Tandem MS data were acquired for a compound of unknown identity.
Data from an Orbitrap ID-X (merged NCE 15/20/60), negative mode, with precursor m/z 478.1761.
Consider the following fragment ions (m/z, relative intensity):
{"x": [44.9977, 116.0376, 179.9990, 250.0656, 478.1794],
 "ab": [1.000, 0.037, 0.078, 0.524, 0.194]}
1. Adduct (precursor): [M+HCOO]-
2. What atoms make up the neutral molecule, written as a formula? C20H27N5O4S
3. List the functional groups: amide; sulfonamide; benzene ring; piperidine; pyrrolidine; imidazole
4. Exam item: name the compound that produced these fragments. 1-{3-[5-(PYRROLIDINE-1-SULFONYL)-1H-1,3-BENZODIAZOL-1-YL]PROPANOYL}PIPERIDINE-4-CARBOXAMIDE
5. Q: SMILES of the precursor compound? NC(=O)C1CCN(C(=O)CCn2cnc3cc(S(=O)(=O)N4CCCC4)ccc32)CC1
